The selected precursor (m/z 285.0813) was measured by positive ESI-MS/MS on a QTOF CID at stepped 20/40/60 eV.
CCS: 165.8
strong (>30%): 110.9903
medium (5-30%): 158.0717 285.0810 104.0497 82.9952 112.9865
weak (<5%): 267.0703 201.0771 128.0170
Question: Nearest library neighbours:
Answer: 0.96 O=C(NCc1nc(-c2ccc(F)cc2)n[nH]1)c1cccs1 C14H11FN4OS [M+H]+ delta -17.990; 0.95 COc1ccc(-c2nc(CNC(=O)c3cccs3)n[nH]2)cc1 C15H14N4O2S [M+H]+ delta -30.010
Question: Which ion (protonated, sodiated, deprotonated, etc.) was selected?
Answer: [M+H]+
Question: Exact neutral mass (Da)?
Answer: 284.0732
Question: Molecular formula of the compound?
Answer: C14H12N4OS
Question: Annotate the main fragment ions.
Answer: 158.0717 C9H8N3+; 110.9903 C5H3OS+; 82.9952 C4H3S+
Question: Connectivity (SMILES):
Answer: O=C(NCc1nc(-c2ccccc2)n[nH]1)c1cccs1
